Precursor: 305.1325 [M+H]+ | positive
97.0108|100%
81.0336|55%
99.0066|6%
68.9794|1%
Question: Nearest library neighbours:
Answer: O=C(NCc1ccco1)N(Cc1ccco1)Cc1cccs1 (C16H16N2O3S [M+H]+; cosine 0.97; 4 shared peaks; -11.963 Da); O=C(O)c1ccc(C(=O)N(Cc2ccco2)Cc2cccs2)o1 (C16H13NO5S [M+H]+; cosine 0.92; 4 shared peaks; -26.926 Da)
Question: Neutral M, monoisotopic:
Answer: 304.1245
Question: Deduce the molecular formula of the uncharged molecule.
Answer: C16H20N2O2S
Question: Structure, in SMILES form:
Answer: O=C(NC1CCCC1)N(Cc1ccco1)Cc1cccs1
Question: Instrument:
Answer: Bruker timsTOF Pro 2
Question: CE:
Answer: 60 eV
Question: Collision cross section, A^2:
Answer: 167.3
